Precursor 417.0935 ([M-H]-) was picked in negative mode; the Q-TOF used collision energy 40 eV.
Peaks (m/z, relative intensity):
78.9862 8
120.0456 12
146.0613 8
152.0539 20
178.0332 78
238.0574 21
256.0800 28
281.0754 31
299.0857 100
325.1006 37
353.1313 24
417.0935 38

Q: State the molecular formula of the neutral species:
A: C20H22N2O4S2
Q: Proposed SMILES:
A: O=C(Nc1sc2c(c1C(=O)NC1CCS(=O)(=O)C1)CCCC2)c1ccccc1
Q: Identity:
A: 2-benzamido-N-(1,1-dioxo-1lambda6-thiolan-3-yl)-4,5,6,7-tetrahydro-1-benzothiophene-3-carboxamide
